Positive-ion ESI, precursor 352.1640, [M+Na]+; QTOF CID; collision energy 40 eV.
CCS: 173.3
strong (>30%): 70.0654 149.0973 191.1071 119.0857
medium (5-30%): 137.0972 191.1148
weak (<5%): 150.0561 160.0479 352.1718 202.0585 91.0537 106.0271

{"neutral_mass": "329.1739", "candidate_formulas": "C10H25ClFN7O2 (+1.7 ppm), C18H23N3O3 (+2.5 ppm), C17H28ClNO3 (-3.0 ppm), C12H24N7O2P (+5.7 ppm), C13H29F2N3S2 (-7.0 ppm); 36 CHNOPSFCl formulas within 10 ppm", "formula": "C18H23N3O3", "precursor_ion": "C18H23N3NaO3+", "fragments": "191.1071 C12H15O2+; 149.0973 C10H13O+; 137.0972 C9H13O+; 119.0857 C9H11+; 70.0654 C4H8N+", "smiles": "Cc1cc(C)c(C)c(OCCC(=O)N2CCCC2c2ncon2)c1", "name": "1-[2-(1,2,4-oxadiazol-3-yl)pyrrolidin-1-yl]-3-(2,3,5-trimethylphenoxy)propan-1-one"}
